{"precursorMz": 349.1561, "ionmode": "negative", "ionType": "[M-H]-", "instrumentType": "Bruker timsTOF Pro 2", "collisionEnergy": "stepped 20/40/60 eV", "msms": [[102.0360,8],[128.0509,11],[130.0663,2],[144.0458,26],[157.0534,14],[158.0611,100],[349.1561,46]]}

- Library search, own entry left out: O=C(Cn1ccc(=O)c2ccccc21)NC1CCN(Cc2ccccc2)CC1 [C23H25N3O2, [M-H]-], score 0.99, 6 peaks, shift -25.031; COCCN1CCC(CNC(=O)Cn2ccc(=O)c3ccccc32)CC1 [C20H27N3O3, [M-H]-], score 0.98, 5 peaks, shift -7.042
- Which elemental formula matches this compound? C21H22N2O3
- State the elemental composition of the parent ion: C21H21N2O3-
- Report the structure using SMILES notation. CCOc1ccc(C(C)NC(=O)Cn2ccc(=O)c3ccccc32)cc1
